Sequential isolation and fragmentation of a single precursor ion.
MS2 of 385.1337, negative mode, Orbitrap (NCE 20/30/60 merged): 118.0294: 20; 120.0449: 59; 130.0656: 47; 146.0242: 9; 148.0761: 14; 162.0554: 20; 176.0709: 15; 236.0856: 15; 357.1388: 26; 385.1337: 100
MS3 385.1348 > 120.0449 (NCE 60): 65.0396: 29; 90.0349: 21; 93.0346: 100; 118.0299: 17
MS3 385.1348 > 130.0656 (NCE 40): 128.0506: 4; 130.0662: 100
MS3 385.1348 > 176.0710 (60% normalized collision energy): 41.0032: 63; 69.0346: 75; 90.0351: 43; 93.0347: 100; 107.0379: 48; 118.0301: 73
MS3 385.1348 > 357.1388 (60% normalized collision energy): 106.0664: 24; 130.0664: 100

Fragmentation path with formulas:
C19H21N4O3S- -(C12H15N3O2S)-> C7H6NO-
C19H21N4O3S- -(C10H13N3O3S)-> C9H8N-
C19H21N4O3S- -(C9H11N3OS)-> C10H10NO2-
C19H21N4O3S- -(CO)-> C18H21N4O2S-
Which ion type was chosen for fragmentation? [M-H]-. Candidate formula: C19H22N4O3S. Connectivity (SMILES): CC1Oc2ccccc2N(CC(=O)NC2CCN(c3nccs3)CC2)C1=O.
